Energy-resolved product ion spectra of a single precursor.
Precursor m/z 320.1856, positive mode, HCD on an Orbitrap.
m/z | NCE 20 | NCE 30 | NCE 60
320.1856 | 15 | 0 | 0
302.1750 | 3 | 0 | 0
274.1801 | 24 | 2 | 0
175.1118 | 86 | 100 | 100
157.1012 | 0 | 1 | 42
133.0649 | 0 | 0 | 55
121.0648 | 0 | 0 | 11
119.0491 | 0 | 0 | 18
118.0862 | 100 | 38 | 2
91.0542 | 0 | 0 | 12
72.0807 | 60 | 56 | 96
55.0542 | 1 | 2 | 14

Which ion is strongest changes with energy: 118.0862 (C5H12NO2+) at the low end, 175.1118 (C12H15O+) at the high end.
1. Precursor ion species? [M+H]+
2. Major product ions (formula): 274.1801 C17H24NO2+; 175.1118 C12H15O+; 157.1012 C12H13+; 133.0649 C9H9O+; 121.0648 C8H9O+; 119.0491 C8H7O+; 118.0862 C5H12NO2+; 91.0542 C7H7+
3. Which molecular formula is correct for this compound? C18H25NO4
4. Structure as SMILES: CC(C)C(NC(=O)Cc1ccc2c(c1)CCC(C)(C)O2)C(=O)O
